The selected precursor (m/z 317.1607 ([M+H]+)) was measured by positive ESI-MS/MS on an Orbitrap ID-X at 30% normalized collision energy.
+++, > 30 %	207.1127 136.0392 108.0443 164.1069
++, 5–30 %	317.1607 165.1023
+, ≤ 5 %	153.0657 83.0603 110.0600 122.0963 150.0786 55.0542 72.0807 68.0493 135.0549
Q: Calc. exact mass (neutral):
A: 316.1535
Q: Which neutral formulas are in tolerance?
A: C16H20N4O3 (-0.4 ppm), C13H24ClF3N2O (+1.6 ppm), C10H26Cl2N6O (-3.5 ppm), C15H24O7 (+3.9 ppm), C9H17FN10O2 (+4.5 ppm); 19 CHNOPSFCl formulas within 5 ppm
Q: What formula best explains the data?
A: C16H20N4O3
Q: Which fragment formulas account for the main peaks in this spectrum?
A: 207.1127 C11H15N2O2+, 136.0392 C7H6NO2+, 108.0443 C6H6NO+
Q: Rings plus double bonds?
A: 9
Q: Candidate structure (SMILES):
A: CC(C)C(NC(=O)c1cccc(=O)n1C)c1nc(C2CC2)no1
